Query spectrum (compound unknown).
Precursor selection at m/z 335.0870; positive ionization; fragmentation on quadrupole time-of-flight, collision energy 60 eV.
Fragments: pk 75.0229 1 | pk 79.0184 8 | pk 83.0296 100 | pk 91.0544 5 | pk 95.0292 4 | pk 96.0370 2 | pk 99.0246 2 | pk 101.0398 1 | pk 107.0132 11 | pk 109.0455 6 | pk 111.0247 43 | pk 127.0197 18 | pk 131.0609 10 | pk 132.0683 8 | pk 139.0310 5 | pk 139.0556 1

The [M+H]+ assignment implies a neutral mass of 335.0870 - 1.0073 = 334.0797 Da.
Of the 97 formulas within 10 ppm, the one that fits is C16H15FN2O3S (+2.9 ppm, RDBE 10).
Here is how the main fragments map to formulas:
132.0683 C8H8N2+, loss of C8H8FO3S
131.0609 C8H7N2+, loss of C8H9FO3S
111.0247 C6H4FO+, loss of C10H12N2O2S
109.0455 C7H6F+, loss of C9H10N2O3S; fluorobenzyl
95.0292 C6H4F+, loss of C10H12N2O3S
91.0544 C7H7+, loss of C9H9FN2O3S
83.0296 C5H4F+, loss of C11H12N2O3S
Spectrum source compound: CCOc1cc(S(=O)(=O)n2c(C)nc3ccccc32)ccc1F, C16H15FN2O3S.
